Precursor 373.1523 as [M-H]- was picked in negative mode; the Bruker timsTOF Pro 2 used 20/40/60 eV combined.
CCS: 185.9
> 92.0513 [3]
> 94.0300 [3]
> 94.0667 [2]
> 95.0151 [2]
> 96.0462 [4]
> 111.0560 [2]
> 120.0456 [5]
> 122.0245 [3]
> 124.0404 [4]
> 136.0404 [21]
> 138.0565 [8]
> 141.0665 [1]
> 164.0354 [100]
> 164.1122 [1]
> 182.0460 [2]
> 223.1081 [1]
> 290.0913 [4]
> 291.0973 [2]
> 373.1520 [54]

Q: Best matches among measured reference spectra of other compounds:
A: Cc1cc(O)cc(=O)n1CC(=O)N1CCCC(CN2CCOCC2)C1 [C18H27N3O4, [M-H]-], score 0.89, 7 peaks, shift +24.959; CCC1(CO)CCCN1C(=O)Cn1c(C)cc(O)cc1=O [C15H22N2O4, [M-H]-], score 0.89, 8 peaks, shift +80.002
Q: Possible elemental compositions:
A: C9H24F2N10S2 (+0.2 ppm), C18H22N4O5 (+1.5 ppm), C19H29ClFO2P (+4.8 ppm); 94 CHNOPSFCl formulas within 10 ppm
Q: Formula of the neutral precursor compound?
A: C18H22N4O5
Q: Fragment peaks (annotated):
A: 164.0354 C8H6NO3-; 138.0565 C7H8NO2-; 136.0404 C7H6NO2-
Q: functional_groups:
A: amide, pyridine, morpholine
Q: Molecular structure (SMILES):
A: Cc1cc(O)cc(=O)n1CC(=O)N1CCOC(C)C1c1nc(C2CC2)no1
